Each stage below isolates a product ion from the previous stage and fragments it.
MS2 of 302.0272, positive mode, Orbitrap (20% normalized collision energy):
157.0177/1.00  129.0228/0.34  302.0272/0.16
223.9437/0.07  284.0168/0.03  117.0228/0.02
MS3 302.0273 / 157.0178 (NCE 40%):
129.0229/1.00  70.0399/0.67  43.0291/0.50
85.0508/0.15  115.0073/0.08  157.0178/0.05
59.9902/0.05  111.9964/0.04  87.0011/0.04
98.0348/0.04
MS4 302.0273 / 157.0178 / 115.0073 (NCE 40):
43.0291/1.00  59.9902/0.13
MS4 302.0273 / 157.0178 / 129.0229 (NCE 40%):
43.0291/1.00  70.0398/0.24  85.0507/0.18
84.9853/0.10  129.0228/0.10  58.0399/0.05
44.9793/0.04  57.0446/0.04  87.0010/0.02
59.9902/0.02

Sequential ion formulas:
C10H10ClFN5OS+, minus C6H5ClFN gives C4H5N4OS+, minus C2H2O gives C2H3N4S+
C10H10ClFN5OS+, minus C6H5ClFN gives C4H5N4OS+, minus CO gives C3H5N4S+
1. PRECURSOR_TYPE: [M+H]+
2. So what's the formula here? C10H9ClFN5OS
3. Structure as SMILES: Nc1nc(SCC(=O)Nc2ccc(F)c(Cl)c2)n[nH]1
